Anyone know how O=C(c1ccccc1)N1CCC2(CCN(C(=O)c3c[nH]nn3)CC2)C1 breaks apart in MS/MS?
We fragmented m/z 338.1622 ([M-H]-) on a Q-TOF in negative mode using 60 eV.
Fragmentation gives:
                   mz    relative abundance            annotation
-----------------------------------------------------------------
             120.0454                   100               C7H6NO-
             119.0496                    81                C8H7O-
              77.0396                    59                 C6H5-
              94.0666                    45                C6H8N-
             146.0603                    44               C9H8NO-
              92.0505                    21                C6H6N-
             144.0456                    20               C9H6NO-
             122.0615                    17               C7H8NO-
             200.1090                    15             C13H14NO-
              93.0459                    14
             102.0342                    12                C7H4N-
              81.0217                    11                C2HN4-
             134.0617                     7               C8H8NO-
              82.0294                     6               C4H4NO-
             199.0876                     6
             106.0668                     6                C7H8N-
             132.0813                     4               C9H10N-
             149.0712                     4
             171.0811                     4              C12H11O-
